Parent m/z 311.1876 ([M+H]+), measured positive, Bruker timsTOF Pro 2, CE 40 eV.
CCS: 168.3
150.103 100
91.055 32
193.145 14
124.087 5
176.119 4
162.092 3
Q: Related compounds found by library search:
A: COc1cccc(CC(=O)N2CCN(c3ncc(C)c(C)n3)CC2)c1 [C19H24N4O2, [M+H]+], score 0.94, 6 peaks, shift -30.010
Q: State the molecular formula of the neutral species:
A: C18H22N4O
Q: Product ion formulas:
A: 176.119 C10H14N3+, 150.103 C8H12N3+, 124.087 C6H10N3+, 91.055 C7H7+
Q: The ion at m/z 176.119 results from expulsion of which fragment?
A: C8H9NO
Q: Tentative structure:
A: C(#C)CCC1(CCC(=O)NC(c2ccccn2)C2CCC2)N=N1
